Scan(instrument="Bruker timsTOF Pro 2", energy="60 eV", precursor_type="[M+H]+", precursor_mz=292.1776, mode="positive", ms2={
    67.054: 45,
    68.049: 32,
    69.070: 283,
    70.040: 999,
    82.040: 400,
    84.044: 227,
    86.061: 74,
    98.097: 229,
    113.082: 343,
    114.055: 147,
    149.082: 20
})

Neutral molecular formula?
C14H21N5O2
What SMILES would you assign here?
CN(Cc1nnc[nH]1)C(=O)C1CC(=O)N(C2CCCC2)C1
